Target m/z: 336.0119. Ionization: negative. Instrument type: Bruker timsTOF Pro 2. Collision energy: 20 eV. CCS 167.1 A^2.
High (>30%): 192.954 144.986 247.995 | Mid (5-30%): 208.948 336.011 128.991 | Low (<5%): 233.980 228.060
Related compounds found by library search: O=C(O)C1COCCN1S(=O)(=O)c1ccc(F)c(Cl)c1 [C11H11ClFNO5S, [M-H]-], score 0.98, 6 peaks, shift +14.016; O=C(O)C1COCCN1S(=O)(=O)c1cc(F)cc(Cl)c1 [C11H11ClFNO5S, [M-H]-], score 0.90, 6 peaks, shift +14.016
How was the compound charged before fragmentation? [M-H]-
What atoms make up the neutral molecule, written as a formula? C12H13ClFNO5S
Q: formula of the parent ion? C12H12ClFNO5S-
Predicted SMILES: c1(Cl)cc(S(=O)(=O)N2CCOC(C)C2C(=O)O)ccc1F
